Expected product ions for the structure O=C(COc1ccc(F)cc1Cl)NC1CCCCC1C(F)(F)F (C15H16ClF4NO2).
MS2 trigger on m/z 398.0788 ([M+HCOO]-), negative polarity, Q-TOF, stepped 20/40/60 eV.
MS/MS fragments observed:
144.987 999
352.075 573
352.081 74
109.011 69
CCS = 180.7
